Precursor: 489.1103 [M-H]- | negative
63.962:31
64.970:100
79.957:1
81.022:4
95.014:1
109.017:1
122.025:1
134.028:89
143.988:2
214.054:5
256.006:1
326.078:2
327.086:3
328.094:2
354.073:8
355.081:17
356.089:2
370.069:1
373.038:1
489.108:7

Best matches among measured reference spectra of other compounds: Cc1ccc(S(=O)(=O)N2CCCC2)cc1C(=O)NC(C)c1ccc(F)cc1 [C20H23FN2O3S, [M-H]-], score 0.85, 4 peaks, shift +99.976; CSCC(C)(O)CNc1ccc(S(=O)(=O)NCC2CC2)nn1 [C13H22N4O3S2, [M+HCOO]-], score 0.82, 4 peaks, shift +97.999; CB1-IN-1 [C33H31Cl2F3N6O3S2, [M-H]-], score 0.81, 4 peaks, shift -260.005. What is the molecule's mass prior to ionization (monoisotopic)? 490.1174. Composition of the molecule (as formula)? C24H21F3N2O4S. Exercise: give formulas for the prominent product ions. 134.028 C4H8NO2S-; 64.970 HO2S-; 63.962 O2S-. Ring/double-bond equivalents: 14. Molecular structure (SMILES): FC(F)(F)c1cccc(-c2ccc(C(=O)Cn3cc(S(=O)(=O)N4CCCC4)ccc3=O)cc2)c1. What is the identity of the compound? TBOPP. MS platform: Orbitrap ID-X. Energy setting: NCE 45.
